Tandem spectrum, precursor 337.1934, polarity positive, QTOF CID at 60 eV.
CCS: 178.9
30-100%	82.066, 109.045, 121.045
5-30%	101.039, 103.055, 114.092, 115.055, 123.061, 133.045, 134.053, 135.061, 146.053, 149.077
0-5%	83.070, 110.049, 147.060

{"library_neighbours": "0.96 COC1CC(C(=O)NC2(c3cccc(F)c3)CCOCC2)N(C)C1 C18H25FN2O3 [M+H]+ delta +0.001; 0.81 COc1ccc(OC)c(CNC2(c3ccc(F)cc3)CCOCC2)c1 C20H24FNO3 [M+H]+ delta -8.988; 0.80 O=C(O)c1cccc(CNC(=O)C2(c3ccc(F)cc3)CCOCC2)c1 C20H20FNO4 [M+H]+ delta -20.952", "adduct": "[M+H]+", "formula": "C18H25FN2O3", "fragments": "149.077 C10H10F+, 121.045 C8H6F+, 114.092 C6H12NO+, 109.045 C7H6F+, 82.066 C5H8N+", "name": "(2S,4S)-N-[4-(4-fluorophenyl)oxan-4-yl]-4-methoxy-1-methylpyrrolidine-2-carboxamide", "smiles": "COC1CC(C(=O)NC2(c3ccc(F)cc3)CCOCC2)N(C)C1"}
